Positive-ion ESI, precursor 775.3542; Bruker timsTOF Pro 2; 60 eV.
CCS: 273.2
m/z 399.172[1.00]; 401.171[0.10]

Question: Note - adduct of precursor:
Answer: [2M+Na]+
Question: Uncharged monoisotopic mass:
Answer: 376.1821
Question: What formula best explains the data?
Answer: C20H28N2O3S
Question: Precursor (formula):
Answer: C40H56N4NaO6S2+
Question: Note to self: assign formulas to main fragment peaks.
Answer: 399.172 C20H28N2NaO3S+
Question: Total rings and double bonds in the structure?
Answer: 8
